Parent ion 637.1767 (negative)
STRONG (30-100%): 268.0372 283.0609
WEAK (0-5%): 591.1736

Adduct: [M+HCOO]-
Neutral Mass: 592.1792
Formula: C28H32O14
Class: Phenylpropanoids and polyketides / Flavonoids
Np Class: Shikimates and Phenylpropanoids > Flavonoids
Groups: phenol; alcohol; methoxy; glycoside; benzene ring
Smiles: COc1ccc(-c2cc(=O)c3c(O)cc(OC4OC(COC5OC(C)C(O)C(O)C5O)C(O)C(O)C4O)cc3o2)cc1
Name: Linarin
Reported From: Buddleja officinalis, Cirsium japonicum, Chrysanthemum x morifolium, Buddleja globosa and others
Instrument: Orbitrap ID-X
Collision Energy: stepped or merged NCE 15/20/60
